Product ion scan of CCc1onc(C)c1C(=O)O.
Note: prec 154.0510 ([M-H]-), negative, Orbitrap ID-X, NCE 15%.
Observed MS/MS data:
strong (>30%): 110.061 [C6H8NO-]
medium (5-30%): 154.051 [C7H8NO3-] 69.034 95.037 [C5H5NO-] 92.050 [C6H6N-]
weak (<5%): 41.003 54.034 [C3H4N-]
